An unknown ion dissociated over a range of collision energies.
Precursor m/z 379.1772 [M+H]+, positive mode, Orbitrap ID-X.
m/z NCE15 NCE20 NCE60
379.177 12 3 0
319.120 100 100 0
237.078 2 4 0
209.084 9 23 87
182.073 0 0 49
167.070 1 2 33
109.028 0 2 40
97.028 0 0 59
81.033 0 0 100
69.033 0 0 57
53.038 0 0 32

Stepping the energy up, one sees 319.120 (C15H16FN4O3+) lose its lead to 81.033 (C5H5O+).
Question: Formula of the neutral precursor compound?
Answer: C18H23FN4O4
Question: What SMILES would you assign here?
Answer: Cc1nc(N2CCN(C(=O)c3ccc(COC(C)C)o3)CC2)[nH]c(=O)c1F
